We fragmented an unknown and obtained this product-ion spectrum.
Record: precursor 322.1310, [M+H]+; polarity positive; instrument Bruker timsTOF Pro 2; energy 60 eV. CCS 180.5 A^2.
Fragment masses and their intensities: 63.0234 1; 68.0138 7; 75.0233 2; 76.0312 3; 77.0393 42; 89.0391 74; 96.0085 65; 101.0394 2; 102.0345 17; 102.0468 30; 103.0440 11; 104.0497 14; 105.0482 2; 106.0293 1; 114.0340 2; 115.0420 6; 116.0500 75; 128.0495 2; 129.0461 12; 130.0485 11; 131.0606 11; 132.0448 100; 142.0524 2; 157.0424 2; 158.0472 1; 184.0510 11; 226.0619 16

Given [M+H]+, one obtains M = 322.1310 - 1.0073 = 321.1237 Da.
10 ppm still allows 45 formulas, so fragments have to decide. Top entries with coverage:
C14H16FN5O3 0.0 ppm, 97%
C17H15N5O2 +3.6 ppm, 97%
C14H19N5O2S -6.9 ppm, 97%
Result: C17H15N5O2 (+3.6 ppm, RDBE 13). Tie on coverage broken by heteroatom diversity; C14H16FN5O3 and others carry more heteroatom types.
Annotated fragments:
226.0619 C12H8N3O2+, loss of C5H8N2
184.0510 C10H6N3O+, loss of C7H10N2O
131.0606 C8H7N2+, loss of C9H9N3O2
129.0461 C8H5N2+, loss of C9H11N3O2
89.0391 C7H5+, loss of C10H11N5O2
77.0393 C6H5+, loss of C11H11N5O2; phenyl
68.0138 C3H2NO+, loss of C14H14N4O
Observed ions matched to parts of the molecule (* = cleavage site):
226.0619 *Cc1cccc(-c2noc(-c3ccon3)n2)c1
89.0391 *Cc1cccc(*)c1
77.0393 *c1cccc(*)c1
68.0138 *c1ccon1
Record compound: 3-{3-[(3,5-dimethyl-1H-pyrazol-1-yl)methyl]phenyl}-5-(1,2-oxazol-3-yl)-1,2,4-oxadiazole [C17H15N5O2] Cc1cc(C)n(Cc2cccc(-c3noc(-c4ccon4)n3)c2)n1
